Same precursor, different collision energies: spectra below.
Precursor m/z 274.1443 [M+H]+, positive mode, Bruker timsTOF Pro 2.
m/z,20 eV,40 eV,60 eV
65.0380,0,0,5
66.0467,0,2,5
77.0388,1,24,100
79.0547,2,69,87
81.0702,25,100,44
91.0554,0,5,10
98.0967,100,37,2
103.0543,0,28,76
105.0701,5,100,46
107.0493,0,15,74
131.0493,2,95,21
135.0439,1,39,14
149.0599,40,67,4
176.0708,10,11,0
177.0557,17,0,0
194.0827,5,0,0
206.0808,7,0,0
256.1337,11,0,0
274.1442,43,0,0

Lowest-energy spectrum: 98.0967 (C6H12N+) on top. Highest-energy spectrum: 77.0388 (C6H5+) on top.
Fragments: 256.1337 C16H18NO2+; 177.0557 C10H9O3+; 176.0708 C10H10NO2+; 149.0599 C9H9O2+; 135.0439 C8H7O2+; 131.0493 C9H7O+; 107.0493 C7H7O+; 105.0701 C8H9+
Formula: C16H19NO3
Smiles: O=C(CCc1ccc(C(=O)O)cc1)NCC1CC=CC1
